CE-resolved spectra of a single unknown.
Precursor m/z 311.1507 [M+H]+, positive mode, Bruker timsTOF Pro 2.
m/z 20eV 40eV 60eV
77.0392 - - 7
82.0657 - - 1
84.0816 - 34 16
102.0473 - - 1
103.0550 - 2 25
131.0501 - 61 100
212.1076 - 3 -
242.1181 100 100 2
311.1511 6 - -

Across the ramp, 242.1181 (C15H16NO2+) is the base peak at the low end and 131.0501 (C9H7O+) at the high end.
Formula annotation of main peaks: 242.1181 C15H16NO2+; 131.0501 C9H7O+; 103.0550 C8H7+; 84.0816 C5H10N+. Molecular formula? C17H18N4O2. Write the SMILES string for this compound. O=C(Cc1coc2ccccc12)N1CCCC1Cn1cncn1.
